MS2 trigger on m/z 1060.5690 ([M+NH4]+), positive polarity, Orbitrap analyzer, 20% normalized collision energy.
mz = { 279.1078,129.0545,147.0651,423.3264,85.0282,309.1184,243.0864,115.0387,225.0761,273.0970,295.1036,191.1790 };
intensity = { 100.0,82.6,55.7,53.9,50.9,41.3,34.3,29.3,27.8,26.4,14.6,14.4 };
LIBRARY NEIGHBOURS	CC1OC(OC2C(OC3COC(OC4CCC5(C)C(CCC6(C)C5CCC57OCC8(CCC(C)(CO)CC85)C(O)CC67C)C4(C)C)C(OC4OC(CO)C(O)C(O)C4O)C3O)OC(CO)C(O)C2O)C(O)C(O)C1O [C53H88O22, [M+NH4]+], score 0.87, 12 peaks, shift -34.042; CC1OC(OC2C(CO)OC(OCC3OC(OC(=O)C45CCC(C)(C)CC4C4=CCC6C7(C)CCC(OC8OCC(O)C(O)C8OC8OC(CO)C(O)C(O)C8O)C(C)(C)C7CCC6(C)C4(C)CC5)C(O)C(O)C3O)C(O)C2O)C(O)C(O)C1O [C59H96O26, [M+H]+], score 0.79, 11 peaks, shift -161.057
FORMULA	C52H82O21
FRAGMENTS	147.0651 C6H11O4+, 129.0545 C6H9O3+, 85.0282 C4H5O2+
SMILES	C=C1CCC2(C(=O)OC3OC(CO)C(O)C(O)C3O)CCC3(C)C(=CCC4C5(C)CCC(OC6OC(CO)C(OC7OC(C)C(O)C(O)C7O)C(OC7OCC(O)C(O)C7O)C6O)C(C)(C)C5CCC43C)C2C1
REPORTED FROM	Euptelea polyandra
